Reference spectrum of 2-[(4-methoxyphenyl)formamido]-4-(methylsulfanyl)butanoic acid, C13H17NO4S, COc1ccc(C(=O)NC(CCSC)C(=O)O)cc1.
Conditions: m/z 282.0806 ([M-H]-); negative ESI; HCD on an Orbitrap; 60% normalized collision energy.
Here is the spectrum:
41.9979, 3; 46.9954, 100; 93.0337, 2; 106.0415, 5; 108.0209, 2; 148.0392, 3; 160.0391, 4; 176.0701, 2
